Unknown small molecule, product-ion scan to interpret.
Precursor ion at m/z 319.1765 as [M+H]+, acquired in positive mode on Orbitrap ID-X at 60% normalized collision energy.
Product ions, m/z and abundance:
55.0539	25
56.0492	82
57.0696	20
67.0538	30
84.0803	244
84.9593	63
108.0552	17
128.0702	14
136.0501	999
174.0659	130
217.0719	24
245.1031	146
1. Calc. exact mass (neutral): 318.1692
2. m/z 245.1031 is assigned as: C12H13N4O2+
3. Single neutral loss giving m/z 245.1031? C4H10O
4. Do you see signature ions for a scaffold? 84.0803 = tetrahydropyridinium (piperidine type), 57.0696 = butyl cation
5. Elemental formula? C16H22N4O3
6. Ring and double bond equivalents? 8
7. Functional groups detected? carbamate; pyridine; piperidine; imidazole
8. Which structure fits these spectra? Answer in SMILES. CC(C)(C)OC(=O)N1CCC(n2c(=O)[nH]c3ncccc32)CC1
